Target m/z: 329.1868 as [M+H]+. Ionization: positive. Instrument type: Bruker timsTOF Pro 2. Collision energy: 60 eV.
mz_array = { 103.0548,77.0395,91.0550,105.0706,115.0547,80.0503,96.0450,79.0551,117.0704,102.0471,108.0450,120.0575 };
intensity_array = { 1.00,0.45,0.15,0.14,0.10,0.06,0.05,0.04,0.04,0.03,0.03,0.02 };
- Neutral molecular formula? C19H24N2O3
- Which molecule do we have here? (2-methoxy-1-phenylethyl)({[2-(oxolan-3-yloxy)pyridin-4-yl]methyl})amine
- Enter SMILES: C(COC)(NCc1ccnc(OC2CCOC2)c1)c1ccccc1
